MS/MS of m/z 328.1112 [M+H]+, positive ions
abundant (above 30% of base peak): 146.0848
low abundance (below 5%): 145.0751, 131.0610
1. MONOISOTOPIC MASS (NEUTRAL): 327.1041
2. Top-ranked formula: C17H17N3O2S
3. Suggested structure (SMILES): CC(=O)Nc1ccc(S(=O)Cc2cn3cccc(C)c3n2)cc1
4. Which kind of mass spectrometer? Bruker timsTOF Pro 2
5. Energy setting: stepped 20/40 eV
6. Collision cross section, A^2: 169.8
